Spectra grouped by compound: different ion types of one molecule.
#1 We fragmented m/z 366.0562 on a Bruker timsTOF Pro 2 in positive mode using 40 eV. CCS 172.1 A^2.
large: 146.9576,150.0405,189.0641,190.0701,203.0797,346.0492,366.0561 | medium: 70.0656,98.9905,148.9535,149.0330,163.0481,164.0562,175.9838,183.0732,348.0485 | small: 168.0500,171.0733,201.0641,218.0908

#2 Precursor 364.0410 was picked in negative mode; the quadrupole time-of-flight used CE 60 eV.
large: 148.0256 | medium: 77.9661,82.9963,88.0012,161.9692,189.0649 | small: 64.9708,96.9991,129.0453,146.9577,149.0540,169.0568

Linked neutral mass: 365.0489 from 366.0562 as [M+H]+; 365.0483 from 364.0410 as [M-H]-
Q: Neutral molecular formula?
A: C13H14F3N3O2S2
Q: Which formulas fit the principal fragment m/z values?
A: from the [M-H]- precursor, 189.0649 C8H8F3N2-, 161.9692 C4H4NO2S2-, 148.0256 C5H10NS2-, 82.9963 C4H3S-, 77.9661 NO2S-
Q: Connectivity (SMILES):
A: O=S(=O)(NCC1CCc2nc(C(F)(F)F)cn2C1)c1cccs1
